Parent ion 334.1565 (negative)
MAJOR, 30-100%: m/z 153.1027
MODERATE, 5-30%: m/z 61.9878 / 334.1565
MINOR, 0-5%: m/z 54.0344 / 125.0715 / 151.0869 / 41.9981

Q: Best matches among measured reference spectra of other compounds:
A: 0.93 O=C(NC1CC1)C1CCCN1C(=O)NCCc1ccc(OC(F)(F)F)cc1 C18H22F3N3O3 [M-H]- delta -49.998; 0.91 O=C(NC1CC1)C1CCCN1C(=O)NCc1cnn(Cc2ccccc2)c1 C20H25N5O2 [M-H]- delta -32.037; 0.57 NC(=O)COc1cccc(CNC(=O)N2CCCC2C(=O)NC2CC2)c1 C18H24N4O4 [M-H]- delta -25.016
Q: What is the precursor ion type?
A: [M-H]-
Q: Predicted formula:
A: C17H22FN3O3
Q: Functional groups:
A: amide; methoxy; urea; benzene ring; pyrrolidine; aryl fluoride
Q: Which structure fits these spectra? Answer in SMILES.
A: COc1ccc(CNC(=O)N2CCCC2C(=O)NC2CC2)cc1F
Q: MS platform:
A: Orbitrap ID-X
Q: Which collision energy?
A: NCE 15/20/60 merged
